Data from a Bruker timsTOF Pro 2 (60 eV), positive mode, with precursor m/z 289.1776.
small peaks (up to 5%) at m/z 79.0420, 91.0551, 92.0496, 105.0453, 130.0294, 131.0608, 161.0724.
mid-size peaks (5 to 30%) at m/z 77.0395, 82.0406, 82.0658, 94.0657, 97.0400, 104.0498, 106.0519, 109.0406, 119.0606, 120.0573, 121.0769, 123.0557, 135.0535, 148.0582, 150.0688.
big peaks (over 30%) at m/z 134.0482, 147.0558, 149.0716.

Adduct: [M+H]+
Neutral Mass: 288.1699
Precursor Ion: C14H21N6O+
Fragments: 149.0716 C8H9N2O+, 147.0558 C8H7N2O+, 82.0658 C5H8N+
Formula: C14H20N6O
Rdbe: 8
Groups: phenol, tertiary amine, pyrrolidine
Smiles: CC(C)n1ncnc1CN1CCCC1c1ccc(O)nn1
